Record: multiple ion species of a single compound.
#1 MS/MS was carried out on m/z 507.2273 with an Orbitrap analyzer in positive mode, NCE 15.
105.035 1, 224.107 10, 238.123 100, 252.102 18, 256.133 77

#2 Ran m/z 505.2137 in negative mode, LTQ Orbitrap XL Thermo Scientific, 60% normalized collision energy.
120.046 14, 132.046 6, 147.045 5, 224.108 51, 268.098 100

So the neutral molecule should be 506.2200 from 507.2273 as [M+H]+; 506.2210 from 505.2137 as [M-H]-.
Formula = C32H30N2O4
Fragments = from the [M+H]+ precursor, 256.133 C16H18NO2+; 252.102 C16H14NO2+; 238.123 C16H16NO+; 224.107 C15H14NO+
Smiles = O=C(NC(COC(=O)C(Cc1ccccc1)NC(=O)c1ccccc1)Cc1ccccc1)c1ccccc1
Name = Asperphenamate
